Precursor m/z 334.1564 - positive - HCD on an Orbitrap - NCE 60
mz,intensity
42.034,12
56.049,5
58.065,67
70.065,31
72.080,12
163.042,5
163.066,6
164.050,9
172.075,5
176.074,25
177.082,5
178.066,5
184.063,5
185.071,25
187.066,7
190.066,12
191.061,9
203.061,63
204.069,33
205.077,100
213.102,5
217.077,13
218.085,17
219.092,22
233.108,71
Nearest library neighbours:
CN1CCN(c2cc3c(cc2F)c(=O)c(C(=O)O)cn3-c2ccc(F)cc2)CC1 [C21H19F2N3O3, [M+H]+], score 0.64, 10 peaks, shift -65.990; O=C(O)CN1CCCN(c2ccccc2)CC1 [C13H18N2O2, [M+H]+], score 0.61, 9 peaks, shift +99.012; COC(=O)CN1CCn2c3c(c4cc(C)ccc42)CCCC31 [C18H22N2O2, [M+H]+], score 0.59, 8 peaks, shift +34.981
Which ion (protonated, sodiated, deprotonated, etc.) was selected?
[M+H]+
Mass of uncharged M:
333.1489
Possible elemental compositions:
C8H22F2N7O3P (+0.4 ppm), C17H20FN3O3 (+0.8 ppm), C18H24NO3P (-0.8 ppm), C14H24ClF4NO (+2.6 ppm), C14H27ClF3NS (-4.1 ppm); 24 CHNOPSFCl formulas within 5 ppm
Molecular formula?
C17H20FN3O3
Formula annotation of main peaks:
233.108 C13H14FN2O+, 205.077 C11H10FN2O+, 204.069 C11H9FN2O+, 203.061 C11H8FN2O+, 58.065 C3H8N+
SMILES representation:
C(C)n1cc(C(=O)O)c(=O)c2cc(F)c(N3CCN(C)CC3)cc21
Library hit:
Pefloxacin
